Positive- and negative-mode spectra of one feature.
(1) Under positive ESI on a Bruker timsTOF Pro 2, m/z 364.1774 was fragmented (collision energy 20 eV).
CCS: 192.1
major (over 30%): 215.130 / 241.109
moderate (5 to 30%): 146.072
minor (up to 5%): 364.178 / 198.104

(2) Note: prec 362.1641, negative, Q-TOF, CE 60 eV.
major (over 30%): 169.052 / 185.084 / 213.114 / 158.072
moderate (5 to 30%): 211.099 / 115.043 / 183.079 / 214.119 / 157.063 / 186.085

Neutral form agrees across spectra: 363.1701 from 364.1774 as [M+H]+, 363.1714 from 362.1641 as [M-H]-.
{"formula": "C20H21N5O2", "fragments": "from the [M+H]+ precursor, 241.109 C13H13N4O+, 215.130 C12H15N4+, 146.072 C8H8N3+", "smiles": "C(=O)(Nc1ccc(OC)cc1)N1CCCC1c1nc(-c2ccccc2)n[nH]1"}
